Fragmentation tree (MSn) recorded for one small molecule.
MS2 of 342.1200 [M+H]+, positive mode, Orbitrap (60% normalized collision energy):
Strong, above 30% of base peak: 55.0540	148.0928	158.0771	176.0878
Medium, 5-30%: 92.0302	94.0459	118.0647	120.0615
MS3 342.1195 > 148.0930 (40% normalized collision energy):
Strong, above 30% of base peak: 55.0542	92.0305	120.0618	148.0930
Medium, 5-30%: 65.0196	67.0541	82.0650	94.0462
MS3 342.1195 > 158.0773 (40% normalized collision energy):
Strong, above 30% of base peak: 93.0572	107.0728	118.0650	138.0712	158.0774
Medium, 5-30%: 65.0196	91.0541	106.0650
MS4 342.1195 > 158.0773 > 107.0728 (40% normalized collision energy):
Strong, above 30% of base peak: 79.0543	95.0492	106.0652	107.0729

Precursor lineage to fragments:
C14H18F2N5OS+ -(C7H6N4OS)-> C7H12F2N+
C14H18F2N5OS+ -(C6H8N4OS)-> C8H10F2N+ -(CHF2)-> C7H9N+
Which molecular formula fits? C14H17F2N5OS
Translate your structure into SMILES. O=C(Nc1cn[nH]c1-c1nccs1)C1CCN(CC(F)F)CC1
